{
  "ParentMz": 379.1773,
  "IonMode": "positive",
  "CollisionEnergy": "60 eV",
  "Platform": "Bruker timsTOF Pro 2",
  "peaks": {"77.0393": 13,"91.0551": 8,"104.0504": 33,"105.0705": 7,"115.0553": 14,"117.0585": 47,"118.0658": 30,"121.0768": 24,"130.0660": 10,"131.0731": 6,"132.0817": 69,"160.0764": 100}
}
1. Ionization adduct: [M+H]+
2. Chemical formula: C21H22N4O3
3. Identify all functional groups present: amide; lactam; benzene ring; pyridine
4. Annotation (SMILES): c1ccccc1N1CC(NC(=O)C2CC(=O)N(C)C2c2cccnc2)CC1=O
